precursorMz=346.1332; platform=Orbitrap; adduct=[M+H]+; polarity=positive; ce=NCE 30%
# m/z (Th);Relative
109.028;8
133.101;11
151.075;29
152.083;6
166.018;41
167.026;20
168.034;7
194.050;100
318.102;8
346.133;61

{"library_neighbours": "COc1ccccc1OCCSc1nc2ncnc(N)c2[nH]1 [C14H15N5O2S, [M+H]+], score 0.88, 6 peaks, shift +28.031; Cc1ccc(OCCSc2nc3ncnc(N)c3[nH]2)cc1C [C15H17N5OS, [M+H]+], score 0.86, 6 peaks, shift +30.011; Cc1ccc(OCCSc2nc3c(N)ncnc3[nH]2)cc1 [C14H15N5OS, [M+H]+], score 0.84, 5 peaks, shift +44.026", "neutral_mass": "345.1259", "candidate_formulas": "C16H19N5O2S (-0.1 ppm), C12H22ClF2N3O4 (-2.2 ppm), C14H24N3O3PS (-4.9 ppm); 32 CHNOPSFCl formulas within 5 ppm", "formula": "C16H19N5O2S", "rdbe": "10", "class": "Imidazopyrimidines / Purines and purine derivatives", "smiles": "CCCOc1ccc(OCCSc2nc3ncnc(N)c3[nH]2)cc1", "name": "8-{[2-(4-propoxyphenoxy)ethyl]sulfanyl}-9H-purin-6-amine"}
